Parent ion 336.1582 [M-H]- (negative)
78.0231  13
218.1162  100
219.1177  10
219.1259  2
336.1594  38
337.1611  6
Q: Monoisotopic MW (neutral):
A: 337.1651
Q: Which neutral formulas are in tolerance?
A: C14H28FN3OS2 (-0.9 ppm), C17H19N7O (+1.1 ppm), C19H28ClNS (+7.1 ppm), C13H25ClFN5O2 (-7.7 ppm); 38 CHNOPSFCl formulas within 10 ppm
Q: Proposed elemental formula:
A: C17H19N7O
Q: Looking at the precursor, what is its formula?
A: C17H18N7O-
Q: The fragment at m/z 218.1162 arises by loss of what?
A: C8H6O
Q: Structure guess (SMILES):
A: O=C(Cc1ccccc1)N1CCC(CNc2ccc3nnnn3n2)C1
Q: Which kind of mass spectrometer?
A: Bruker timsTOF Pro 2
Q: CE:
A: 20 eV
Q: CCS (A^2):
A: 183.2
